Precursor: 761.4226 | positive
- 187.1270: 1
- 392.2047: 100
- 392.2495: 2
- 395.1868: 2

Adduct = [2M+Na]+
Neutral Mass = 369.2165
Formula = C20H27N5O2
Instrument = Bruker timsTOF Pro 2
Collision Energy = 60 eV
Ccs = 287.8
